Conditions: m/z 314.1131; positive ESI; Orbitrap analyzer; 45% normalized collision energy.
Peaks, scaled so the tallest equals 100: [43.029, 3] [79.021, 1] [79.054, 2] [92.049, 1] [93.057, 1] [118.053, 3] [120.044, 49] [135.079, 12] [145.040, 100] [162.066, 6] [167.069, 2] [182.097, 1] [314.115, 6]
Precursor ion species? [M+H]+. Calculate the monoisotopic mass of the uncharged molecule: 313.1063. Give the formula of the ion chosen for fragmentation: C16H16N3O4+. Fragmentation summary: 162.066 C8H8N3O+; 145.040 C8H5N2O+; 135.079 C7H9N3+. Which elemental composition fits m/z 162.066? C8H8N3O+. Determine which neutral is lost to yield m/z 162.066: C8H8O3. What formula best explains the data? C16H15N3O4. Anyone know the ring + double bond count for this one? 11. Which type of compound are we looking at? Phenylpropanoids and polyketides / Depsides and depsidones. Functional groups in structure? carboxylic acid, ester, guanidine, benzene ring. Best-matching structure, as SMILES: NC(N)=Nc1ccc(C(=O)Oc2ccc(CC(=O)O)cc2)cc1.
